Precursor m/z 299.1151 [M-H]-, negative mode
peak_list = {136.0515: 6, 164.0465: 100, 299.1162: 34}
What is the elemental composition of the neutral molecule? C15H16N4O3
Report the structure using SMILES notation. C1C(C(=O)Nc2cn[nH]c2)CC(=O)N1c1ccc(OC)cc1
Compound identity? 1-(4-methoxyphenyl)-5-oxo-N-(1H-pyrazol-4-yl)pyrrolidine-3-carboxamide
MS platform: Bruker timsTOF Pro 2
Which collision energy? 20 eV
Collision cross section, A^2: 177.5
